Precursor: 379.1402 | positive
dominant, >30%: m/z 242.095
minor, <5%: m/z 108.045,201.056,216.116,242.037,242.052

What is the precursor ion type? [M+H]+. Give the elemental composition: C20H18N4O4. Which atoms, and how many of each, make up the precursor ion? C20H19N4O4+. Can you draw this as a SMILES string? O=C(Nc1ccc2c(c1)OCO2)Nc1ccc2nc3n(c(=O)c2c1)CCCC3. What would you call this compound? 3-(2H-1,3-BENZODIOXOL-5-YL)-1-{11-OXO-6H,7H,8H,9H,11H-PYRIDO[2,1-B]QUINAZOLIN-2-YL}UREA. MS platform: Orbitrap ID-X. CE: NCE 60%.
